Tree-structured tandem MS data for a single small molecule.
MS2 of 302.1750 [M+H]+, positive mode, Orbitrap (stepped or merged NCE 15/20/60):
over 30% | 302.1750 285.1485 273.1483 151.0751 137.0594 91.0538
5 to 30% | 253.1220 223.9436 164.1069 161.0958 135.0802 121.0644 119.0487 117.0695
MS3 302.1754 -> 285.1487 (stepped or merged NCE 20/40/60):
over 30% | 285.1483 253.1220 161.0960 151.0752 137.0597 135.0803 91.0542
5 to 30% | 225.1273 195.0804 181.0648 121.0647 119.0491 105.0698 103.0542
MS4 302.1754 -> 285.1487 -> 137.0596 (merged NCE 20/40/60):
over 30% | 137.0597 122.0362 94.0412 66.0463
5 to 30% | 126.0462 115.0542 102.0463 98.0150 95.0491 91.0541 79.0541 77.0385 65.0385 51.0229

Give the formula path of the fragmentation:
C18H24NO3+ -(H3N)-> C18H21O3+ -(C10H12O)-> C8H9O2+
Composition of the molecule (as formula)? C18H23NO3. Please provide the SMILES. COC1=CCC2=C(CCNC2Cc2ccc(O)c(OC)c2)C1.
